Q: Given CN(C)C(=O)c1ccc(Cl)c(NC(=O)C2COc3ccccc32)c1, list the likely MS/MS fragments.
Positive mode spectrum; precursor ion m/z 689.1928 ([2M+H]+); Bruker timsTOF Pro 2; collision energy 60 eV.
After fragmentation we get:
Dominant [> 30 %]: 300.0428 [C16H11ClNO3+], 345.1007 [C18H18ClN2O3+] | Intermediate [5–30 %]: 119.0495 [C8H7O+], 146.0243 [C8H4NO2+], 199.0636 [C9H12ClN2O+]
Collision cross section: 243.0
